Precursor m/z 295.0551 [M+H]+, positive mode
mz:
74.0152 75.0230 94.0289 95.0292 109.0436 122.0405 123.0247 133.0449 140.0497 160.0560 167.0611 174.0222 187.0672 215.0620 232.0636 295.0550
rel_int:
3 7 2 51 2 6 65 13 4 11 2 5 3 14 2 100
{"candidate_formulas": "C13H11FN2O3S (+1.3 ppm), C8H6F4N6O2 (-3.4 ppm), C8H12ClFN6OS (+4.2 ppm), C11H16FO4PS (-4.3 ppm), C9H10F3N4O2P (-5.2 ppm); 66 CHNOPSFCl formulas within 10 ppm", "formula": "C13H11FN2O3S", "name": "3-fluoro-N-(6-methanesulfonylpyridin-3-yl)benzamide", "smiles": "CS(=O)(=O)c1ccc(NC(=O)c2cccc(F)c2)cn1", "instrument": "Bruker timsTOF Pro 2", "collision_energy": "20/40/60 eV combined", "ccs": "168.9"}
